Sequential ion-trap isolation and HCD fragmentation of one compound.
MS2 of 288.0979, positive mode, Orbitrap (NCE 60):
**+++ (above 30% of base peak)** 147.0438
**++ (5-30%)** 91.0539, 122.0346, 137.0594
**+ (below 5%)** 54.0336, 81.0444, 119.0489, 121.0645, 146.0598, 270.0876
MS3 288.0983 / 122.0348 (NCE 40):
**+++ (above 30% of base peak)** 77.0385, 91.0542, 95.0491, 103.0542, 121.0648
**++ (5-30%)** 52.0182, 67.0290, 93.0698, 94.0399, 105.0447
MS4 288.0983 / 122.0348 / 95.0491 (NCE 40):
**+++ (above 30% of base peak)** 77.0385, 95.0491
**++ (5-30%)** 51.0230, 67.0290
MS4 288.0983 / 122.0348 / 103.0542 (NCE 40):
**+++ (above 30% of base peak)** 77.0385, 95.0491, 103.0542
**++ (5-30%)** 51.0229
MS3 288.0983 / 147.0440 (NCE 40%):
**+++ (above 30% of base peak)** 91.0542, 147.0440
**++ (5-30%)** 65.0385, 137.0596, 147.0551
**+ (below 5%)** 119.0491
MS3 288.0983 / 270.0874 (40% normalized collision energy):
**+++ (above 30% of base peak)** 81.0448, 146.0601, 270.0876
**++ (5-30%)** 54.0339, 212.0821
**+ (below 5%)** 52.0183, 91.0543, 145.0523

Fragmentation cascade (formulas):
C14H14N3O4+, minus C9H10O3 gives C5H4N3O+
C14H14N3O4+, minus C5H7N3O2 gives C9H7O2+
C14H14N3O4+, minus H2O gives C14H12N3O3+
adduct	[M+H]+
formula	C14H13N3O4
smiles	O=C(O)Cn1ccc(NC(=O)c2ccc3c(c2)CCO3)n1
